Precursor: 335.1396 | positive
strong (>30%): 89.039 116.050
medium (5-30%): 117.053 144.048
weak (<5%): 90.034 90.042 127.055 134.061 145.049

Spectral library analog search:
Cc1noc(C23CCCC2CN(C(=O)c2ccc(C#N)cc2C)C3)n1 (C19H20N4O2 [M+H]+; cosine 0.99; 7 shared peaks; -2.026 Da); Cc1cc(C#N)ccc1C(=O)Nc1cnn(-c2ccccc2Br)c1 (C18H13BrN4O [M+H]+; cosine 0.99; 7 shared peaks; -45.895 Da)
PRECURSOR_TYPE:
[M+H]+
Which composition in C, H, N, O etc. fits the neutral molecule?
C20H18N2O3
MS2 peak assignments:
116.050 C8H6N+; 89.039 C7H5+
Q: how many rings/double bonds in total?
13
2D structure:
N#CCc1cccc(C(=O)N2CC(C(=O)O)C(c3ccccc3)C2)c1
Which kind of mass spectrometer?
Bruker timsTOF Pro 2
Which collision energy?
60 eV
CCS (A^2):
181.9
